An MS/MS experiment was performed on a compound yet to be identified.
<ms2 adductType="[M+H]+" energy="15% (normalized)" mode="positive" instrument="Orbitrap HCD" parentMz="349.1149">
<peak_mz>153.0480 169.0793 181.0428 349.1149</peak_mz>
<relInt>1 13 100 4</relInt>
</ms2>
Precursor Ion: C16H21N4OS2+
Fragments: 181.0428 C8H9N2OS+; 169.0793 C8H13N2S+
Formula: C16H20N4OS2
Smiles: c1(NC(=O)CSc2nc(C)cc(C)n2)nc2c(s1)CC(C)CC2
